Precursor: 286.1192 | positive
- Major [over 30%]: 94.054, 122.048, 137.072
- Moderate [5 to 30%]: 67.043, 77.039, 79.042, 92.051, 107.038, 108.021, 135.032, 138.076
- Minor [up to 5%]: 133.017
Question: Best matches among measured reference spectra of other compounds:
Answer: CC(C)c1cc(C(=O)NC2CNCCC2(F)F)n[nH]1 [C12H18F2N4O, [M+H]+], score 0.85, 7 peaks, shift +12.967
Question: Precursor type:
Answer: [M+H-H2O]+
Question: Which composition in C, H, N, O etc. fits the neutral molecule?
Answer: C15H17N3O4
Question: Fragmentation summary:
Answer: 137.072 C7H9N2O+; 135.032 C7H5NO2+; 122.048 C6H6N2O+; 108.021 C4H2N3O+; 107.038 C6H5NO+; 94.054 C5H6N2+; 92.051 C6H6N+; 79.042 C5H5N+
Question: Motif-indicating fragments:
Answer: 77.039 = phenyl
Question: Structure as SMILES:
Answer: COc1cc(NC(=O)c2cc(C(C)C)[nH]n2)ccc1C(=O)O
Question: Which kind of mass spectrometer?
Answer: Bruker timsTOF Pro 2
Question: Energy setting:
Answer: 60 eV
Question: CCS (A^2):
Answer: 167.7
